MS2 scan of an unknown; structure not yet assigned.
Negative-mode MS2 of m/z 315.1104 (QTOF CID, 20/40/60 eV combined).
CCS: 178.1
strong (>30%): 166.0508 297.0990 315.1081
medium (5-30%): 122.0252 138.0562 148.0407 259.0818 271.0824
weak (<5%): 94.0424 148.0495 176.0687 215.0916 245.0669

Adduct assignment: [M-H]-. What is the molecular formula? C15H16N4O4. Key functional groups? amide, imide, pyrimidine. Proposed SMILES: CC(C(=O)Nc1cncnc1)N1C(=O)C2C3CCC(O3)C2C1=O.
